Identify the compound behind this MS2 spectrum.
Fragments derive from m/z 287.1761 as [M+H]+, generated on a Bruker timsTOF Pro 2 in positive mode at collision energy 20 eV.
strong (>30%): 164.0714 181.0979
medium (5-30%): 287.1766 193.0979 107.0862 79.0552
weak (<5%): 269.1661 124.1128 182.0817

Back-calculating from [M+H]+, 287.1761 - 1.0073 yields a neutral mass of 286.1688 Da.
Only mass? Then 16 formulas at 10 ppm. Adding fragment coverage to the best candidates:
C8H24FN6O2P +2.0 ppm, 93%
C17H22N2O2 +2.4 ppm, 95%
C7H20F2N8O2 +3.8 ppm, 93%
m/z 124.1128: C8H14N+ (C17H22N2O2); unassigned (C7H20F2N8O2).
The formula C17H22N2O2 best accounts for the observed fragments, at +2.4 ppm and RDBE 8.
Taking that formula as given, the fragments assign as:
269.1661 C17H21N2O+, loss of water (H2O)
193.0979 C10H13N2O2+, loss of C7H10
181.0979 C9H13N2O2+, loss of C8H10
164.0714 C9H10NO2+, loss of C8H13N
124.1128 C8H14N+, loss of C9H9NO2
107.0862 C8H11+, loss of C9H12N2O2
79.0552 C6H7+, loss of C11H16N2O2
Annotation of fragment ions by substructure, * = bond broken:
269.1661 *c1nc(CC)c(C)cc1C(=O)N1CC=CC12CCCC2
193.0979 *CN(*)C(=O)c1cc(C)c(CC)nc1O
181.0979 *N(*)C(=O)c1cc(C)c(CC)nc1O
164.0714 *C(=O)c1cc(C)c(CC)nc1O
The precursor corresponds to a C17H22N2O2 species with structure CCc1nc(O)c(C(=O)N2CC=CC23CCCC3)cc1C.
